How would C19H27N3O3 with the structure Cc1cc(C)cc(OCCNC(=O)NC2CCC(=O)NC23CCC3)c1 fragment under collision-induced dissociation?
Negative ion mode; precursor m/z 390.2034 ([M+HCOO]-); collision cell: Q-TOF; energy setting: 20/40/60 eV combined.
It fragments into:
mz_array = [120.0566,121.0656,179.0822,222.1240,344.1972,390.2017];
intensity_array = [23,999,21,174,229,106];
ion = ["C6H6N3-","C8H9O-","C9H11N2O2-","C11H16N3O2-","C19H26N3O3-",""]
CCS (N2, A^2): 213.9
